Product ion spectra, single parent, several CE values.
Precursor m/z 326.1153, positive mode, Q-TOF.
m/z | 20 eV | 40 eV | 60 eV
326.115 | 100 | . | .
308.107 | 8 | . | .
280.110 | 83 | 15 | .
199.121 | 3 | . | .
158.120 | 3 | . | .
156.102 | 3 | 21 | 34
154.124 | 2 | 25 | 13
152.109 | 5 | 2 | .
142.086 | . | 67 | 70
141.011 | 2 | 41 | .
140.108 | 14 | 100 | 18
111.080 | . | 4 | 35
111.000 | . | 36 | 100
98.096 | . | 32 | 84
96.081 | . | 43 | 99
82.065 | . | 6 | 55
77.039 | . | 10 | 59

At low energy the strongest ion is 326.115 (C16H21ClNO4+), but at high energy 111.000 (C6H4Cl+) outgrows it.
1. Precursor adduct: [M+H]+
2. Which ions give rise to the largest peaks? 280.110 C15H19ClNO2+, 156.102 C8H14NO2+, 154.124 C9H16NO+, 142.086 C7H12NO2+, 141.011 C7H6ClO+, 140.108 C8H14NO+, 111.080 C7H11O+, 111.000 C6H4Cl+
3. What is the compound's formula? C16H20ClNO4
4. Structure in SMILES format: O=C(O)CC1CCCN(C(=O)COc2ccc(Cl)cc2)CC1
